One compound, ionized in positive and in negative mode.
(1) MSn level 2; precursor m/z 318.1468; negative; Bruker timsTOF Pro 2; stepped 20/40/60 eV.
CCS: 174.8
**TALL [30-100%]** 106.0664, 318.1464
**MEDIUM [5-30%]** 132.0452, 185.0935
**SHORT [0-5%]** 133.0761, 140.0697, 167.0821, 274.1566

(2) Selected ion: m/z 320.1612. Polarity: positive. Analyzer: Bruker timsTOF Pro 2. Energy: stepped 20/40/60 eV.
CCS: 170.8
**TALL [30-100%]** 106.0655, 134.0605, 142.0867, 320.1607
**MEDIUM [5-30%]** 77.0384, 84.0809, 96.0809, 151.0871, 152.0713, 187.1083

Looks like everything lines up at 319.1541 from 318.1468 as [M-H]-, 319.1539 from 320.1612 as [M+H]+ neutral.
{"formula": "C16H21N3O4", "fragments": "from the [M-H]- precursor, 274.1566 C15H20N3O2-; 185.0935 C8H13N2O3-; 167.0821 C8H11N2O2-; 132.0452 C8H6NO-; 106.0664 C7H8N-", "smiles": "c1(CC(=O)NC2CCCCN(CC(=O)O)C2=O)cnccc1C"}
